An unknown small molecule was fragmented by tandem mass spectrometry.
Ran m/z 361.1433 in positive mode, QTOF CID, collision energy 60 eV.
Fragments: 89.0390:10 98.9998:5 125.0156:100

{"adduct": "[M+H]+", "neutral_mass": "360.1353", "fragments": "125.0156 C7H6Cl+, 89.0390 C7H5+", "diagnostic_ions": "125.0156 = chlorobenzyl", "formula": "C18H21ClN4O2", "groups": "amide, methoxy, tertiary amine, benzene ring, piperidine, aryl chloride", "smiles": "COc1ccc(C(=O)NC2CCN(Cc3ccc(Cl)cc3)CC2)nn1"}
